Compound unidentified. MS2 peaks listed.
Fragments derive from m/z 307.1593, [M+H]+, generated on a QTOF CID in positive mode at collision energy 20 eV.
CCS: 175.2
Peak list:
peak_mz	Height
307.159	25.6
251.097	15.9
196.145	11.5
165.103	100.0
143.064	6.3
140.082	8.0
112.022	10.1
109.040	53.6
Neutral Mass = 306.1514
Precursor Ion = C15H23N4OS+
Fragments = 251.097 C11H15N4OS+; 196.145 C10H18N3O+; 165.103 C9H13N2O+; 112.022 C5H6NS+; 109.040 C5H5N2O+
Neutral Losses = C4H8 (butene) to 251.097
Formula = C15H22N4OS
Rdbe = 7
Groups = amide, pyrazole, thiazole
Smiles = Cc1c(C(=O)N(C)CCc2nccs2)cnn1C(C)(C)C
